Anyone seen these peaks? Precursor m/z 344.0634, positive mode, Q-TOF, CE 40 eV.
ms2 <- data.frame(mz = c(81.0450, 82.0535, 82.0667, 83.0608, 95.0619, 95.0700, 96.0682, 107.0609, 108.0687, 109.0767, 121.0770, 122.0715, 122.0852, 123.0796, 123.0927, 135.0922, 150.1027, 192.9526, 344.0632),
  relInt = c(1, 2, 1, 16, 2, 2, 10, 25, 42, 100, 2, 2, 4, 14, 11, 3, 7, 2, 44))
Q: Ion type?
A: [M+H]+
Q: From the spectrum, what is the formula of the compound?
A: C14H15ClFN3O2S
Q: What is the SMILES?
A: Cn1ccnc1C1CCN(S(=O)(=O)c2cc(Cl)ccc2F)C1
Q: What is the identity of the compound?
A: 2-[1-(5-chloro-2-fluorobenzenesulfonyl)pyrrolidin-3-yl]-1-methyl-1H-imidazole
